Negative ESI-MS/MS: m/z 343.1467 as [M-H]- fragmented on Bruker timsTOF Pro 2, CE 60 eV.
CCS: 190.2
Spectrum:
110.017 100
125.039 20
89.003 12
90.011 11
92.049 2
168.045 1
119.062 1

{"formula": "C19H21FN2O3", "smiles": "COc1cc(C(=O)NCc2ccc(NC(=O)C(C)C)cc2)ccc1F"}
